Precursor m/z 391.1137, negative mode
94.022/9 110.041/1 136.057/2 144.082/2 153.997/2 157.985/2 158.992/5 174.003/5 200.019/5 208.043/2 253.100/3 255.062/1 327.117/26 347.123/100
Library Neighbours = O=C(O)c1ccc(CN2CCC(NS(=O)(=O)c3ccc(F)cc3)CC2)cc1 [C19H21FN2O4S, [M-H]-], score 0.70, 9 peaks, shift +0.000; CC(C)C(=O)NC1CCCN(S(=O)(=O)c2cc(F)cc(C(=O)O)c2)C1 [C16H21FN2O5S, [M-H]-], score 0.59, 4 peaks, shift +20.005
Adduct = [M-H]-
Formula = C19H21FN2O4S
Fragments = 347.123 C18H20FN2O2S-, 327.117 C18H19N2O2S-, 200.019 C8H7FNO2S-, 158.992 C6H4FO2S-, 94.022 C6H3F-
Groups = carboxylic acid; tertiary amine; sulfonamide; benzene ring; piperidine; aryl fluoride
Smiles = O=C(O)c1ccc(S(=O)(=O)NC2CCN(Cc3ccccc3)CC2)cc1F
Instrument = Bruker timsTOF Pro 2
Collision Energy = 20/40/60 eV combined
Ccs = 214.7
